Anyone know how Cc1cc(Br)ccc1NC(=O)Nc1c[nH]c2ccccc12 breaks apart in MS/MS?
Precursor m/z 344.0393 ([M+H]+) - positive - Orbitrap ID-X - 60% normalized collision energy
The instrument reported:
strong (>30%): 106.0647 [C7H8N+] 133.0756 [C8H9N2+]
medium (5-30%): 107.0725 [C7H9N+] 185.9910 [C7H9BrN+]
weak (<5%): 79.0538 116.0490 [C8H6N+] 131.0599 [C8H7N2+] 132.0678 [C8H8N2+]
